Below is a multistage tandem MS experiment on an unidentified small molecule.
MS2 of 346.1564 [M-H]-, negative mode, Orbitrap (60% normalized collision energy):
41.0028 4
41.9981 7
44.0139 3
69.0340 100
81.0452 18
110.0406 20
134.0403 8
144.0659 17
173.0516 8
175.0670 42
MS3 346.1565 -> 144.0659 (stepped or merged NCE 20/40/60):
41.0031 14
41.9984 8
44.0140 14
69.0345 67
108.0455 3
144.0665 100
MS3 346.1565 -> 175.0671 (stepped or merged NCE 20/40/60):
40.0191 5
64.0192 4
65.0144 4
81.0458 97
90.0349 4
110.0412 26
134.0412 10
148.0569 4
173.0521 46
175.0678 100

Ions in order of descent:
C18H21FN3O3- -(C12H11FN2)-> C6H10NO3-
C18H21FN3O3- -(C8H13NO3)-> C10H8FN2-
What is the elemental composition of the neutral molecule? C18H22FN3O3
Connectivity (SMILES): Cc1c(C(C)NC(=O)C2(O)CCOCC2)cnn1-c1ccc(F)cc1
